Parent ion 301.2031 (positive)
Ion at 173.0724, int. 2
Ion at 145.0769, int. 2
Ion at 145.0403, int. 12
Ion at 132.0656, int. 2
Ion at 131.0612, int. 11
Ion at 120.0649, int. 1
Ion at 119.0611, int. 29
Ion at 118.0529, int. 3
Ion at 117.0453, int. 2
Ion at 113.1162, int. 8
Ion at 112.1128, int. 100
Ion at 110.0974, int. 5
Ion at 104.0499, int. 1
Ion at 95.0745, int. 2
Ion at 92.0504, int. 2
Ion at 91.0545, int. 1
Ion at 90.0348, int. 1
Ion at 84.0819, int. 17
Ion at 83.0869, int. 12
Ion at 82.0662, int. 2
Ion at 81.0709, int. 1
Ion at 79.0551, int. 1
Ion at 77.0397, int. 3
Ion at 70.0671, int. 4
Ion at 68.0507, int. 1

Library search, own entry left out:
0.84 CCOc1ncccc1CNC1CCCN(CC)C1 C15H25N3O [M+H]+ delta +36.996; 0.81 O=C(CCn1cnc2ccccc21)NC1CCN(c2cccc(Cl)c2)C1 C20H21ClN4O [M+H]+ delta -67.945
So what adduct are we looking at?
[M+H]+
Candidate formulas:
C9H26ClFN8 (+1.7 ppm), C17H24N4O (+2.7 ppm), C12H24F4N4 (+7.0 ppm); 11 CHNOPSFCl formulas within 10 ppm
Which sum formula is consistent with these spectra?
C17H24N4O
Can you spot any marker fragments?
84.0819 = tetrahydropyridinium (piperidine type); 77.0397 = phenyl
How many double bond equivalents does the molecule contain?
8
Canonical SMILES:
CC1(CNC(=O)CCn2cnc3ccccc32)CCNCC1
Instrument:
Bruker timsTOF Pro 2
Collision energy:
60 eV
Collision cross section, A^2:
165.6
